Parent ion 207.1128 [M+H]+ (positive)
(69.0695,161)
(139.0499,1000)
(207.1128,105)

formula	C11H14N2O2
precursor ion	C11H15N2O2+
fragments	139.0499 C6H7N2O2+; 69.0695 C5H9+
smiles	O=C(O)c1ccnc(NC2CCCC2)c1
name	2-(CYCLOPENTYLAMINO)ISONICOTINIC ACID
instrument	Orbitrap ID-X
collision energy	NCE 30%
